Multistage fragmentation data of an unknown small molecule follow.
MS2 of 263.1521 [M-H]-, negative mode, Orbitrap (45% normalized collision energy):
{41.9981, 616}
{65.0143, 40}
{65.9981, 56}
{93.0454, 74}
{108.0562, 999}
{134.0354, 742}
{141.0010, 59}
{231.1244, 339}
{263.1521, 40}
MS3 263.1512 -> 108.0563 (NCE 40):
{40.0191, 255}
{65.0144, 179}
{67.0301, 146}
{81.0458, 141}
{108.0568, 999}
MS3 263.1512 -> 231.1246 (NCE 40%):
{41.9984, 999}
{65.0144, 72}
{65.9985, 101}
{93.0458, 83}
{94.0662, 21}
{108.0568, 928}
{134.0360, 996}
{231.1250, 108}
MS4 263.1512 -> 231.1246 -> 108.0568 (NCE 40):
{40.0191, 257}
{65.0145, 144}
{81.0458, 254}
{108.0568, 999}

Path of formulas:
C13H19N4O2- -(C8H13NO2)-> C5H6N3-
C13H19N4O2- -(CH4O)-> C12H15N4O- -(C7H9NO)-> C5H6N3-
Formula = C13H20N4O2
Smiles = COC1(C)CCCN(C(=O)Nc2ccnnc2C)C1
